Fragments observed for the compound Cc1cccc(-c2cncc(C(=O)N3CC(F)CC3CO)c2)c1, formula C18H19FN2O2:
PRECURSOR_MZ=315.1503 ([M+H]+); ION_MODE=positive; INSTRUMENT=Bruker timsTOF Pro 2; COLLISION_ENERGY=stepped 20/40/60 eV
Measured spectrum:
m/z | Intensity
--- | ---
102.0713 | 2
115.0544 | 4
127.0545 | 2
128.0623 | 10
141.0701 | 6
143.0844 | 5
153.0573 | 3
154.0654 | 10
155.0724 | 7
167.0732 | 13
168.0811 | 36
170.0961 | 12
196.0762 | 14
198.0918 | 26
214.0863 | 6
315.1511 | 100
CCS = 180.3
